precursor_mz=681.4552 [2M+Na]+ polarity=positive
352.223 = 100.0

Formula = C17H27N7
Fragments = 352.223 C17H27N7Na+
Instrument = Bruker timsTOF Pro 2
Collision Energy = 60 eV
Ccs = 258.1
